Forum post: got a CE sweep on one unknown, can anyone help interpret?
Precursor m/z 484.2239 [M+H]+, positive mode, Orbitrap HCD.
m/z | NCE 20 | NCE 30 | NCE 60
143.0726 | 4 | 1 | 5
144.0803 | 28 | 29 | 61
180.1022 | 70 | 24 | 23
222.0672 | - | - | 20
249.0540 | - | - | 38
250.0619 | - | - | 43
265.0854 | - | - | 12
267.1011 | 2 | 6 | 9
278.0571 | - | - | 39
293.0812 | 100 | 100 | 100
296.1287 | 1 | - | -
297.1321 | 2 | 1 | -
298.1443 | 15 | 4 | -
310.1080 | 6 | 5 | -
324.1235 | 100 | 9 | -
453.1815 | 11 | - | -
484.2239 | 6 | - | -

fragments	453.1815 C28H25N2O4+, 324.1235 C19H18NO4+, 298.1443 C18H20NO3+, 293.0812 C18H13O4+, 265.0854 C17H13O3+, 249.0540 C16H9O3+, 180.1022 C10H14NO2+, 144.0803 C10H10N+
formula	C29H29N3O4
smiles	COc1ccc(C2C(C(=O)NCCc3c[nH]c4ccccc34)c3ccccc3C(=O)N2C)cc1OC
